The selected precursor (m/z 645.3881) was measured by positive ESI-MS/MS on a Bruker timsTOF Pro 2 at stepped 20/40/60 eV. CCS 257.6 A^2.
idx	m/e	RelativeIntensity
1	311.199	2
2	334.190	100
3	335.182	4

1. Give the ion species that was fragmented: [2M+Na]+
2. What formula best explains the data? C19H25N3O
